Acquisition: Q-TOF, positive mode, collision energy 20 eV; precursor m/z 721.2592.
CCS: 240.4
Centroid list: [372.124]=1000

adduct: [2M+Na]+
formula: C18H23NO4S
rdbe: 8
